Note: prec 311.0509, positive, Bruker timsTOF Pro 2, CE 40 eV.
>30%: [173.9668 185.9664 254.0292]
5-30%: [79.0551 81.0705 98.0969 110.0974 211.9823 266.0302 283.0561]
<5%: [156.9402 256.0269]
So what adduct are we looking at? [M+H]+. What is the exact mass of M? 310.0429. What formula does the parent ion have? C12H16BrN4O+. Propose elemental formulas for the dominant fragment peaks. 254.0292 C10H13BrN3+, 185.9664 C5H5BrN3+, 173.9668 C4H5BrN3+, 98.0969 C6H12N+, 81.0705 C6H9+. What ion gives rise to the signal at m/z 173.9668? C4H5BrN3+. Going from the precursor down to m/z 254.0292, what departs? C2H3NO. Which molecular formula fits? C12H15BrN4O. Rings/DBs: 7. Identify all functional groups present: lactam; aniline nitrogen; piperazine; pyrimidine; aryl bromide. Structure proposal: O=C1CN(c2ncc(Br)cn2)C2CCCCC2N1.
